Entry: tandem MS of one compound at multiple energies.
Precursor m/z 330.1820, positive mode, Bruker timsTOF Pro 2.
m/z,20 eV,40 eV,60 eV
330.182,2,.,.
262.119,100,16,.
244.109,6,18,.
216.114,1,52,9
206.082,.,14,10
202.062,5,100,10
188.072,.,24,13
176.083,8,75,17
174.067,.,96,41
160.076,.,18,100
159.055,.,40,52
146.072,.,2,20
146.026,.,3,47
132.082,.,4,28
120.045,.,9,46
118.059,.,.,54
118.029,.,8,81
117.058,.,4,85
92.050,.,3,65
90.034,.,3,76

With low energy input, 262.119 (C13H16N3O3+) is the prominent product ion; with high energy input, 160.076 (C10H10NO+) is.
Which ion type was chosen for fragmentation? [M+H]+. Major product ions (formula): 262.119 C13H16N3O3+; 244.109 C13H14N3O2+; 216.114 C12H14N3O+; 202.062 C10H8N3O2+; 188.072 C11H10NO2+; 176.083 C9H10N3O+; 174.067 C9H8N3O+; 160.076 C10H10NO+. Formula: C18H23N3O3. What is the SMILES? CCC(OC1CCCC1)C(=O)Nc1cccc(-c2nnc(C)o2)c1. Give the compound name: 2-(cyclopentyloxy)-N-[3-(5-methyl-1,3,4-oxadiazol-2-yl)phenyl]butanamide.
